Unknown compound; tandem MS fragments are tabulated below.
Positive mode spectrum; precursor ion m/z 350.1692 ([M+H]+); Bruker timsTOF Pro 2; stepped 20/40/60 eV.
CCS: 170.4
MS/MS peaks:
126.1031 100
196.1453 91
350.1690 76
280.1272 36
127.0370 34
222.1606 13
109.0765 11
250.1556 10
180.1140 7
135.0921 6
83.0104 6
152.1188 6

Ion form [M+H]+; neutral M computed as 350.1692 - 1.0073 = 349.1619.
Mass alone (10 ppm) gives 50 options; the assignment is C15H22F3N3O3, error +1.7 ppm, RDBE 5.
Explained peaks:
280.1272 C11H17F3N3O2+, loss of C4H6O
222.1606 C12H20N3O+, loss of C3H3F3O2
135.0921 C8H11N2+, loss of C7H12F3NO3
127.0370 C4H6F3O+, loss of C11H17N3O2
126.1031 C6H12N3+, loss of C9H11F3O3
109.0765 C6H9N2+, loss of C9H14F3NO3
83.0104 C2H2F3+, loss of C13H21N3O3
Each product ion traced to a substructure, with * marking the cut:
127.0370 *C(C)OCC(F)(F)F
83.0104 *CC(F)(F)F
Hence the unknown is CC(OCC(F)(F)F)C(=O)N1CCCC(c2noc(C(C)C)n2)C1, corresponding to C15H22F3N3O3.
